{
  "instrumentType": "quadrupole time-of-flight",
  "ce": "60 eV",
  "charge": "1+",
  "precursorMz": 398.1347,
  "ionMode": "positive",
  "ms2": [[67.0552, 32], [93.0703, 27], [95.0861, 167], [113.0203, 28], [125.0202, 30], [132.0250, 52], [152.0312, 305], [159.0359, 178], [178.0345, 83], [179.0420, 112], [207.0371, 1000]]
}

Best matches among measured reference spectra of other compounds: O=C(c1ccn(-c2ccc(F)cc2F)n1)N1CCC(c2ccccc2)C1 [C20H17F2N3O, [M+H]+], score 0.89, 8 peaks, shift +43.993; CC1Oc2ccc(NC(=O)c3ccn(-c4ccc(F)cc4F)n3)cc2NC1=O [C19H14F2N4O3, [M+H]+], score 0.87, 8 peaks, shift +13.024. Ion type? [M+H]+. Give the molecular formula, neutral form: C18H21F2N3O3S. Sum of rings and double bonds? 9. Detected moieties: amide, sulfone, benzene ring, pyrazole, aryl fluoride. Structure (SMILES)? CS(=O)(=O)CC1CCC(NC(=O)c2ccn(-c3ccc(F)cc3F)n2)CC1.
